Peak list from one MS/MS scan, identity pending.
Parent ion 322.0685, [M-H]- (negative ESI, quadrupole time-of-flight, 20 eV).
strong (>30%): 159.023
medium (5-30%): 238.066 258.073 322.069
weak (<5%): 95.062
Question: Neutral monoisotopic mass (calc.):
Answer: 323.0751
Question: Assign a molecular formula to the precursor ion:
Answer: C11H14F2N3O4S-
Question: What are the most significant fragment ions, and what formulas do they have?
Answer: 159.023 C5H7N2O2S-
Question: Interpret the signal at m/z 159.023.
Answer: C5H7N2O2S-
Question: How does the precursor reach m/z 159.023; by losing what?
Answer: C6H7F2NO2
Question: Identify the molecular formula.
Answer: C11H15F2N3O4S
Question: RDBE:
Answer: 5
Question: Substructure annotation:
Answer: carboxylic acid, sulfonamide, piperidine, pyrazole
Question: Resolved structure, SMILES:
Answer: CCn1cc(S(=O)(=O)N2CCC(C(=O)O)C(F)(F)C2)cn1
